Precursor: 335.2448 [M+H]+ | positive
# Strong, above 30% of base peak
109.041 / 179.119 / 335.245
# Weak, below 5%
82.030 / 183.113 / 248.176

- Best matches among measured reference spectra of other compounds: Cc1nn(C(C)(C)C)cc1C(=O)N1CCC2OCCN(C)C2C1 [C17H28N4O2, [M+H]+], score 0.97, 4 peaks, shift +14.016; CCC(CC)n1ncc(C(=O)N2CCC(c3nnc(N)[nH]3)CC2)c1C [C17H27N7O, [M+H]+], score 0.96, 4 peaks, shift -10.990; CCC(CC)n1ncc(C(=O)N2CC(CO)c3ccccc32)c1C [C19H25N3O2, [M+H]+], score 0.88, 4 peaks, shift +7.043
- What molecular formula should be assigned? C18H30N4O2
- Which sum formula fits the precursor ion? C18H31N4O2+
- For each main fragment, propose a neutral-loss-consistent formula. 179.119 C10H15N2O+; 109.041 C5H5N2O+
- Connectivity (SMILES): CCC(CC)n1ncc(C(=O)N2CCC(N3CCC(O)C3)C2)c1C
- Which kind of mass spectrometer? Bruker timsTOF Pro 2
- CE: stepped 20/40/60 eV
- Collision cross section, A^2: 185.8
